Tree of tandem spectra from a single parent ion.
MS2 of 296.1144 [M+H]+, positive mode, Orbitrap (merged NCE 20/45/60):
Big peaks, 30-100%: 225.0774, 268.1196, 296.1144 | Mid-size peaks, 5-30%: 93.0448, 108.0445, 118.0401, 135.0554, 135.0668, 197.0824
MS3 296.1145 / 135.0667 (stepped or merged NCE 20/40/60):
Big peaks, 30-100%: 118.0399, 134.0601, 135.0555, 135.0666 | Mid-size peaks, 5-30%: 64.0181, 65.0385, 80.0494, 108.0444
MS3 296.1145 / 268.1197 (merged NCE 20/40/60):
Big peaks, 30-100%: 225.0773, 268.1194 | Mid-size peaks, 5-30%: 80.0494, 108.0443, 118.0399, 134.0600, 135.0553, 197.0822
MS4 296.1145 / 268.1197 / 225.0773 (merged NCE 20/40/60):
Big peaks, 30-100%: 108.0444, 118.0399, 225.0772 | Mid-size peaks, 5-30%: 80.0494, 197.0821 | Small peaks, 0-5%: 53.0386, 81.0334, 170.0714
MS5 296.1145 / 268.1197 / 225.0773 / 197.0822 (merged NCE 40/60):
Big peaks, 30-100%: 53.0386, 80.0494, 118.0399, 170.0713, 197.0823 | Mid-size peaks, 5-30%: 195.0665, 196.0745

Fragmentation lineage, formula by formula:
C15H14N5O2+, minus C9H7NO2 gives C6H7N4+
C15H14N5O2+, minus CO gives C14H14N5O+, minus C2H5N gives C12H9N4O+, minus CO gives C11H9N4+
Which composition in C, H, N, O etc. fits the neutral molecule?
C15H13N5O2
Connectivity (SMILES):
CC1Oc2ccc(Nc3ncnc4[nH]ccc34)cc2NC1=O
